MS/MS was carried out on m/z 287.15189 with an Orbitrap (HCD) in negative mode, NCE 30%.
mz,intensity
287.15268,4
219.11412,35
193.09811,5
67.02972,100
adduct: [M-H]-
formula: C15H20N4O2
rdbe: 8
smiles: CCc1[nH]c(=O)c(C(=O)N(C)CCn2cccn2)cc1C
